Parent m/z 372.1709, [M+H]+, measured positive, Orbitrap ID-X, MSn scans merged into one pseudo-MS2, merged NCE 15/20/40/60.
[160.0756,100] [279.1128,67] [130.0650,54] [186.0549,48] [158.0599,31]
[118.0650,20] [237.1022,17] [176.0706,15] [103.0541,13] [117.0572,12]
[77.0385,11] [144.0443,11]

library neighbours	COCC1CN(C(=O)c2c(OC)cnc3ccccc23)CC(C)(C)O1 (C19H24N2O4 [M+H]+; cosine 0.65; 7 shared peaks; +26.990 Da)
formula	C23H21N3O2
fragments	279.1128 C17H15N2O2+; 160.0756 C10H10NO+; 130.0650 C9H8N+
diagnostic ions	77.0385 = phenyl
smiles	c1(NC(=O)CC2(C)Nc3ccccc3C(=O)N2c2ccccc2)ccccc1
